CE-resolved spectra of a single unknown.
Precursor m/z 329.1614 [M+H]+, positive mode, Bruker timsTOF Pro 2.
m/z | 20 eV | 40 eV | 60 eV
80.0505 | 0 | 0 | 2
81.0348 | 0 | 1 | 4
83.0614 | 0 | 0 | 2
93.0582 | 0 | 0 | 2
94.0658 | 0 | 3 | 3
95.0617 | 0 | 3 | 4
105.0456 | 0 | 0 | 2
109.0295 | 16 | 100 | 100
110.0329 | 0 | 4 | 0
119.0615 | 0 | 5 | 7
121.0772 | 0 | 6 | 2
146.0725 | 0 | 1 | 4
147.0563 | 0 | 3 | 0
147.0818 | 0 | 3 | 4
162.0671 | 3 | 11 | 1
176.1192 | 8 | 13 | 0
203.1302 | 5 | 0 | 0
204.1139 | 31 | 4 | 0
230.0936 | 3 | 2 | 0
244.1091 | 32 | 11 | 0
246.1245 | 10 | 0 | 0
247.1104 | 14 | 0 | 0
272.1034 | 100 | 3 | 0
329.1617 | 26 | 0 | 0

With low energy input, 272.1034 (C14H14N3O3+) is the prominent product ion; with high energy input, 109.0295 (C6H5O2+) is.
1. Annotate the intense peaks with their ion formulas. 272.1034 C14H14N3O3+; 244.1091 C13H14N3O2+; 204.1139 C11H14N3O+; 176.1192 C10H14N3+; 162.0671 C8H8N3O+; 109.0295 C6H5O2+
2. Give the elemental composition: C17H20N4O3
3. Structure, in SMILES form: Cc1ccoc1C(=O)NC1CC(=O)N(C2CC2)C1c1ccnn1C
4. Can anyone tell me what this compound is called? N-[(2R,3R)-1-cyclopropyl-2-(1-methyl-1H-pyrazol-5-yl)-5-oxopyrrolidin-3-yl]-3-methylfuran-2-carboxamide
